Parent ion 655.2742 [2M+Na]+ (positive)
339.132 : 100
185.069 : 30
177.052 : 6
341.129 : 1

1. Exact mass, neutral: 316.1423
2. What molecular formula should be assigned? C17H20N2O4
3. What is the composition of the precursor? C34H40N4NaO8+
4. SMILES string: CCOc1ccc(C#N)cc1NC(=O)CC1(C(=O)O)CCCC1
5. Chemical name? 1-{[(5-cyano-2-ethoxyphenyl)carbamoyl]methyl}cyclopentane-1-carboxylic acid
6. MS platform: Bruker timsTOF Pro 2
7. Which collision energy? 40 eV
8. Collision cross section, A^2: 248.3
